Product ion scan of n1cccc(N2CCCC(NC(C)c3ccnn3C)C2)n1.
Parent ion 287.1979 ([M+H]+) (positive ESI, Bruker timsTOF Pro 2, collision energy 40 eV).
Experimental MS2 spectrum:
179.1302 36
162.1032 100
134.0721 20
120.0563 5
109.0766 76
108.0564 18
82.0657 4
81.0450 4
Ion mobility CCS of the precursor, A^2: 164.0
